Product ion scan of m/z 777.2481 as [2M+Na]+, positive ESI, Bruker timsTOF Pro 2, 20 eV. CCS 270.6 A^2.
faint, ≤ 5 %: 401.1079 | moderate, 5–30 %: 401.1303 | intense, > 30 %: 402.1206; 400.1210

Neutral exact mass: 377.1306. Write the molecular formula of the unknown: C19H21ClFN3O2.
